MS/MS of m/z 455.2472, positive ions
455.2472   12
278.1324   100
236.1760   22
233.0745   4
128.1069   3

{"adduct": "[M+H]+", "formula": "C25H34N4O2S", "fragments": "278.1324 C14H20N3OS+, 236.1760 C13H22N3O+, 233.0745 C12H13N2OS+", "name": "Tenovin-6", "smiles": "CN(C)CCCCC(=O)Nc1ccc(NC(=S)NC(=O)c2ccc(C(C)(C)C)cc2)cc1", "instrument": "Orbitrap ID-X", "collision_energy": "NCE 20"}
